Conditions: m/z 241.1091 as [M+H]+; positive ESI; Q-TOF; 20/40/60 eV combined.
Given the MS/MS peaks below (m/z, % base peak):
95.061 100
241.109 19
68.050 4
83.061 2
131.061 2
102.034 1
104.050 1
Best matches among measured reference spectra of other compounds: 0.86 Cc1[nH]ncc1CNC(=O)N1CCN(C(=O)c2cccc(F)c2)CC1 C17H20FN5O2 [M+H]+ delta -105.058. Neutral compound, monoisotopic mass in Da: 240.1011. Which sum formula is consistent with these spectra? C13H12N4O. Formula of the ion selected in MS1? C13H13N4O+. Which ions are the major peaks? 95.061 C5H7N2+. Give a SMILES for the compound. Cc1cnn(CC(=O)Nc2ccc(C#N)cc2)c1. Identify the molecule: N-(4-cyanophenyl)-2-(4-methyl-1H-pyrazol-1-yl)acetamide.
